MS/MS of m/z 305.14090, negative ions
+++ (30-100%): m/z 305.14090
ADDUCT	[M-H]-
FORMULA	C18H18N4O
INSTRUMENT	Orbitrap ID-X
COLLISION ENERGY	NCE 20%
